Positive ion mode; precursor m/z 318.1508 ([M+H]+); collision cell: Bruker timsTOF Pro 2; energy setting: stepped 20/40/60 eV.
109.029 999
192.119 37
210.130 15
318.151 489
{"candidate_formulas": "C13H24ClN5S (-1.8 ppm), C18H20FNO3 (+2.5 ppm), C11H25F2N3OS2 (+8.9 ppm), C12H25ClFNO5 (+9.4 ppm); 37 CHNOPSFCl formulas within 10 ppm", "formula": "C18H20FNO3", "smiles": "Cc1occc1C(=O)N1CCC(CO)(Cc2ccc(F)cc2)C1"}
